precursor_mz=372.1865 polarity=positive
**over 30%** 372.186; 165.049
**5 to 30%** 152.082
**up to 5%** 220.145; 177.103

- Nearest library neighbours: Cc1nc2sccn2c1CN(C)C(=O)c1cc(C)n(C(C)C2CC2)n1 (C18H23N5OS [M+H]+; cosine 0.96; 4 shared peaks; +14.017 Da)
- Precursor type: [M+H]+
- Possible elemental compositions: C13H27F2N5O3S (-2.8 ppm), C19H25N5OS (+3.3 ppm), C17H27FN3O3P (+4.9 ppm), C17H35Cl2NOS (-6.5 ppm); 57 CHNOPSFCl formulas within 10 ppm
- Determine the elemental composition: C19H25N5OS
- Formula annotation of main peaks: 220.145 C12H18N3O+; 165.049 C8H9N2S+; 152.082 C7H10N3O+
- Which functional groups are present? amide; imidazole; pyrazole; thiazole
- Write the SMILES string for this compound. Cc1cn2c(CN(C)C(=O)c3cc(C)n(C(C)C4CC4)n3)c(C)nc2s1
- Which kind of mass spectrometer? Bruker timsTOF Pro 2
- Energy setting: 20 eV
